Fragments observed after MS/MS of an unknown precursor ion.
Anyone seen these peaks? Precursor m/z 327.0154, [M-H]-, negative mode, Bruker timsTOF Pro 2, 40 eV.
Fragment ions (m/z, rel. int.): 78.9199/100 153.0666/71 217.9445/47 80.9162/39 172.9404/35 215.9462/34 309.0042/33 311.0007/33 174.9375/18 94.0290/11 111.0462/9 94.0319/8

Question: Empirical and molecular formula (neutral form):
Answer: C13H14BrFN2O2
Question: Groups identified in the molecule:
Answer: amide; benzene ring; aryl fluoride; aryl bromide
Question: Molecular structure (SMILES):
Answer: NC(=O)C1CCCC1NC(=O)c1ccc(Br)c(F)c1
